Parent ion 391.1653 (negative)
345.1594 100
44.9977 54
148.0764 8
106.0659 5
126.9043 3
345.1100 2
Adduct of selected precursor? [M+HCOO]-. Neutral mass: 346.1681. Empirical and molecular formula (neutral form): C22H22N2O2. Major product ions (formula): 345.1594 C22H21N2O2-, 148.0764 C9H10NO-, 106.0659 C7H8N-. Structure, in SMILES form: c1ccc(C(C)NC(=O)c2cc(NC(C)=O)ccc2C)c2ccccc12. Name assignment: PLpro inhibitor. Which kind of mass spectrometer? Orbitrap ID-X. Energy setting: NCE 15/20/60 merged.
